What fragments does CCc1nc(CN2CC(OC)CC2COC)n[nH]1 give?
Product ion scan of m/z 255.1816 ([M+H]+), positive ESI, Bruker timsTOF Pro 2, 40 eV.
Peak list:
80.0497 152 C5H6N+
82.0652 175 C5H8N+
94.0654 576 C6H8N+
96.0810 171 C6H10N+
97.0653 185 C6H9O+
98.0600 135 C5H8NO+
98.0717 286 C4H8N3+
110.0718 703 C5H8N3+
111.0791 125 C7H11O+
126.0916 275 C7H12NO+
139.0984 328 C6H11N4+
151.0986 153 C7H11N4+
158.1180 999 C8H16NO2+
167.0932 423 C7H11N4O+
182.1169 146
191.1301 128 C10H15N4+
Ion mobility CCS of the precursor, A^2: 157.8
